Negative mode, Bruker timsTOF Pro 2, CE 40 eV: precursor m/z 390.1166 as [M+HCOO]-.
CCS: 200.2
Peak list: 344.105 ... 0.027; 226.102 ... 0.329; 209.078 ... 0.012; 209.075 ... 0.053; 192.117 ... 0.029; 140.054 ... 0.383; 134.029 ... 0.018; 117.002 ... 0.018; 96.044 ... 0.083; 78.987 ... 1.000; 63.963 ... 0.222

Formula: C14H23N3O3S2
Smiles: CC(NC(=O)NC1CCS(=O)(=O)C1)c1nc(C(C)(C)C)cs1
